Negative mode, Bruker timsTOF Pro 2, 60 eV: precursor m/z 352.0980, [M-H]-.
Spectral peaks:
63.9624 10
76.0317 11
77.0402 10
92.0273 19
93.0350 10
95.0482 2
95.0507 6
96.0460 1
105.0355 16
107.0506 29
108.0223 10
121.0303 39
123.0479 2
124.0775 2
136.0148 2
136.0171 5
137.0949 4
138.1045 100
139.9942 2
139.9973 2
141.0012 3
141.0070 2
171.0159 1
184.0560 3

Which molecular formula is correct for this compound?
C15H19N3O5S
Any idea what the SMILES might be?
CCCCc1cc(NS(=O)(=O)c2ccc(OC)c(C(=O)O)c2)[nH]n1
